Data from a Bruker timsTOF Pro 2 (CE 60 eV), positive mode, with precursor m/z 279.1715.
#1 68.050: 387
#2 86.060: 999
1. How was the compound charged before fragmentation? [M+H]+
2. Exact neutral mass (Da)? 278.1630
3. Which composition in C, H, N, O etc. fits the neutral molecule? C15H22N2O3
4. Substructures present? amide; alcohol; secondary amine; benzene ring; pyrrolidine
5. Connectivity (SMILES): Cc1ccc(OC(C)CNC(=O)C2CC(O)CN2)cc1
